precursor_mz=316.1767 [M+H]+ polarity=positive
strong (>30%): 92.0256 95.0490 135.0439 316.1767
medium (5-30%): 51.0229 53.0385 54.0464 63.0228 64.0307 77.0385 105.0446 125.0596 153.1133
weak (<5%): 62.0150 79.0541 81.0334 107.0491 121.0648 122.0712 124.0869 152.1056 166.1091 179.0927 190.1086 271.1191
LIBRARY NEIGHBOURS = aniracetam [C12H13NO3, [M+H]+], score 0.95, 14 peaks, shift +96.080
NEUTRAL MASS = 315.1695
FORMULA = C16H21N5O2
RDBE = 9
SMILES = c1cc(OC)ccc1C(=O)Nc1cnc(N(C)C)nc1N(C)C
INSTRUMENT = Orbitrap ID-X, MSn scans merged into one pseudo-MS2
COLLISION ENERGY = stepped or merged NCE 20/40/45/60
